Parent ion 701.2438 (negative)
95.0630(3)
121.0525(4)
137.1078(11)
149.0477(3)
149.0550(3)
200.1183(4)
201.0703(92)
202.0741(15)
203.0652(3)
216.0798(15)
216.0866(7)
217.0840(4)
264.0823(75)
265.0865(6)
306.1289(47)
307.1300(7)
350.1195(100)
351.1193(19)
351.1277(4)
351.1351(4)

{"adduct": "[2M-H]-", "formula": "C16H21N3O4S", "precursor_ion": "C32H41N6O8S2-", "groups": "carboxylic acid, aniline nitrogen, sulfonamide, benzene ring, pyrazole", "smiles": "c1cc(NS(=O)(=O)c2c(C)nn(C(C)C)c2C)c(C)c(C(=O)O)c1", "name": "3-[3,5-dimethyl-1-(propan-2-yl)-1H-pyrazole-4-sulfonamido]-2-methylbenzoic acid", "instrument": "Bruker timsTOF Pro 2", "collision_energy": "60 eV", "ccs": "248.8"}
